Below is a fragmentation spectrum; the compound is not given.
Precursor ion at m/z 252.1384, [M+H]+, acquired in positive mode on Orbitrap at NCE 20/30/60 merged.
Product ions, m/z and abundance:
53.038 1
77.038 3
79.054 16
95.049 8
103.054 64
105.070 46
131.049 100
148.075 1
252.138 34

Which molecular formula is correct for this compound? C17H17NO. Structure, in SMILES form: O=C(C=Cc1ccccc1)NCCc1ccccc1. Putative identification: N-Phenethylcinnamamide.
